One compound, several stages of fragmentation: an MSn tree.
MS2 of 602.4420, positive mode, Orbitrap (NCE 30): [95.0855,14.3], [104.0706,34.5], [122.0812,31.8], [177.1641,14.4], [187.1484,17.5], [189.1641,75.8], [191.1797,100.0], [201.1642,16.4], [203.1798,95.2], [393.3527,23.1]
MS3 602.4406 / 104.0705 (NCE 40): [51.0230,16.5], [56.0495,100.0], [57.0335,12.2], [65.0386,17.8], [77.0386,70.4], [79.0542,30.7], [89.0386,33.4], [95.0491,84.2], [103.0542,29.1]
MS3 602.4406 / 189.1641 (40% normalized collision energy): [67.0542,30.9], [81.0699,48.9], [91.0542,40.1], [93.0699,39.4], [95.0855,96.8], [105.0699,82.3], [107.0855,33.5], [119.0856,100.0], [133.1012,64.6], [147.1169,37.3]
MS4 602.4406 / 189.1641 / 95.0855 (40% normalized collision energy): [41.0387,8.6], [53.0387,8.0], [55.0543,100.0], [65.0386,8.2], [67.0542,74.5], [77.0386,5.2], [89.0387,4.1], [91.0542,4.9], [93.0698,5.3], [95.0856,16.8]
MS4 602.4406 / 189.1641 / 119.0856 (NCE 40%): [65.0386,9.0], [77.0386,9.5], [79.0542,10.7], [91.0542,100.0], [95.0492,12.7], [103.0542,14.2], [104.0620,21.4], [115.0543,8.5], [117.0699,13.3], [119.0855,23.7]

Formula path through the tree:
C36H60NO6+, minus C32H50O4 gives C4H10NO2+
C36H60NO6+, minus C22H39NO6 gives C14H21+, minus C7H10 gives C7H11+
C36H60NO6+, minus C22H39NO6 gives C14H21+, minus C5H10 gives C9H11+
- Give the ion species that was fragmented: [M+H]+
- Which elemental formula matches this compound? C36H59NO6
- Please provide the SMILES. C=C(C)C1CCC2(C(=O)OCC(N)(CO)CO)CCC3(C)C(CCC4C5(C)CCC(OC(C)=O)C(C)(C)C5CCC43C)C12
